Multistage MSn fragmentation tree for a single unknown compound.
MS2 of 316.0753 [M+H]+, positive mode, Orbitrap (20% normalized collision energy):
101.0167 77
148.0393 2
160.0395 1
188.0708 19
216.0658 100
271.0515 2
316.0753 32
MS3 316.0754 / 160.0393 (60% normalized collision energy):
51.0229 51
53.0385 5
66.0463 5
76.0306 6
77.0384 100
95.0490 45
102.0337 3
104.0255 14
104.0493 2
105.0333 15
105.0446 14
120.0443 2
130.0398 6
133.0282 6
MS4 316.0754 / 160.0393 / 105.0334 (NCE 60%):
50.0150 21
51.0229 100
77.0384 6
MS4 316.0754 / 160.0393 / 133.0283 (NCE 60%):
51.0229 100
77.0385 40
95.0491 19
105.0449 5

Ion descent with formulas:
C15H14N3O3S+, minus C6H8N2OS gives C9H6NO2+, minus C2HNO gives C7H5O+
C15H14N3O3S+, minus C6H8N2OS gives C9H6NO2+, minus CHN gives C8H5O2+
Composition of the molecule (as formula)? C15H13N3O3S
SMILES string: O=C(CCCN1C(=O)c2ccccc2C1=O)Nc1nccs1
